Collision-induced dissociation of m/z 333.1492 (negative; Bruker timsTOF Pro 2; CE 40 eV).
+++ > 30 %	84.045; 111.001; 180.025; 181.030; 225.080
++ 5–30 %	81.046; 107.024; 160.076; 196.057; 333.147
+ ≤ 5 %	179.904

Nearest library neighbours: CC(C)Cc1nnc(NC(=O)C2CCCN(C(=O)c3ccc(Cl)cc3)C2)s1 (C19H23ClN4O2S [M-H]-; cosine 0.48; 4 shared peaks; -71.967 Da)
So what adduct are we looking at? [M-H]-
MolecularFormula: C17H23ClN4O
Write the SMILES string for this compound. CCn1nccc1CN(C)CC(=O)NC(C)c1ccc(Cl)cc1
